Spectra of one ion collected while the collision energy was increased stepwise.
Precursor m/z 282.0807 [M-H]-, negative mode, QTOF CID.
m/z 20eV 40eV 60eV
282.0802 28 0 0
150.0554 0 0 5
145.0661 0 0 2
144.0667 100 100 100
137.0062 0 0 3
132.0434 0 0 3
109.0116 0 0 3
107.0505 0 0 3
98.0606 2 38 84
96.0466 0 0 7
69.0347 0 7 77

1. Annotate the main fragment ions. 144.0667 C6H10NO3-, 98.0606 C5H8NO-, 69.0347 C4H5O-
2. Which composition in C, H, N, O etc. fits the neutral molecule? C13H17NO4S
3. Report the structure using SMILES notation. Cc1ccc(CC(=O)N2CCC(O)(C(=O)O)CC2)s1
